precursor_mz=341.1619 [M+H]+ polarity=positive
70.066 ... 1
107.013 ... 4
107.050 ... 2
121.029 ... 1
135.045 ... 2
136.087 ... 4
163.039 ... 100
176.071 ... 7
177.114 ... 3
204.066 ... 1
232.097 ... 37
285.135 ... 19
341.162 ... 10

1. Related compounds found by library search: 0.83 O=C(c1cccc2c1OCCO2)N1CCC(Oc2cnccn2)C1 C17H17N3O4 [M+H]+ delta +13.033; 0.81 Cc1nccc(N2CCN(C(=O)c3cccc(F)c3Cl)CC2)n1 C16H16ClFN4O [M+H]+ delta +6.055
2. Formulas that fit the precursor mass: C18H20N4O3 (+3.2 ppm), C10H25ClN8OS (-4.2 ppm), C14H24F3N2O2P (+5.5 ppm), C13H20F4N4O2 (+7.0 ppm), C8H21ClF4N8 (+9.5 ppm); 47 CHNOPSFCl formulas within 10 ppm
3. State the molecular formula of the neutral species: C18H20N4O3
4. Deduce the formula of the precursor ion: C18H21N4O3+
5. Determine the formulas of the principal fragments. 285.135 C15H17N4O2+; 232.097 C13H14NO3+; 163.039 C9H7O3+
6. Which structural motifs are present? amide, benzene ring, piperazine, pyrimidine
7. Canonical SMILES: c1cc2c(c(C(=O)N3CCN(c4ccnc(C)n4)CC3)c1)OCCO2
8. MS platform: Bruker timsTOF Pro 2
9. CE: 40 eV
10. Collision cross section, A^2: 187.2
